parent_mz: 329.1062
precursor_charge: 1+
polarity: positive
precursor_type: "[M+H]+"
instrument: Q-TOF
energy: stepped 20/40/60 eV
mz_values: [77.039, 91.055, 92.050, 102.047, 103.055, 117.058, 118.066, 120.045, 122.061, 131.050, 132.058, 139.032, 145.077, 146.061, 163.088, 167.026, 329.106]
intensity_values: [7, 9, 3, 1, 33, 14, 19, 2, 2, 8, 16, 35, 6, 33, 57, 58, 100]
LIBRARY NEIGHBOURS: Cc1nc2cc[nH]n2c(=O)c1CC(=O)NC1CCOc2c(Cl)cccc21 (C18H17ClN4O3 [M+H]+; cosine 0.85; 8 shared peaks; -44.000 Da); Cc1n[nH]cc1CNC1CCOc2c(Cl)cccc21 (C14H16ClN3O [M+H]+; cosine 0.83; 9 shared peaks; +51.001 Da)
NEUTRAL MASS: 328.0979
CANDIDATE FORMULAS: C10H15F3N4O5 (-1.6 ppm), C18H17ClN2O2 (+3.3 ppm), C14H15F3N4S (+6.0 ppm), C12H12N10S (+6.7 ppm), C11H14ClFN8O (+8.0 ppm); 68 CHNOPSFCl formulas within 10 ppm
FORMULA: C18H17ClN2O2
PRECURSOR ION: C18H18ClN2O2+
SMILES: O=C(NC1CCOc2c(Cl)cccc21)c1cccnc1C1CC1
